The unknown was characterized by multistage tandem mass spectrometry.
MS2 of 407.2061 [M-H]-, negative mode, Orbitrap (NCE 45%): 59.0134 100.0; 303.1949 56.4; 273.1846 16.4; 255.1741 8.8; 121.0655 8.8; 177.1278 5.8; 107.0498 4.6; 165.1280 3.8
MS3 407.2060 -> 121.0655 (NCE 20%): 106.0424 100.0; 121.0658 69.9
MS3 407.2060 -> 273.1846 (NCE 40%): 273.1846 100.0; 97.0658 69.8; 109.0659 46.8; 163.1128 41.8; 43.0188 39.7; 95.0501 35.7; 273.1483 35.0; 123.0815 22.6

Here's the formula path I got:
C22H31O7- -(C14H22O6)-> C8H9O-
C22H31O7- -(C4H6O5)-> C18H25O2-
Write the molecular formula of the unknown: C22H32O7. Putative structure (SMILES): CC(=O)OC1C(O)C2C(C)C3=CC(=O)OC3(O)CC2C2(C)CCCC(C)(CO)C12.
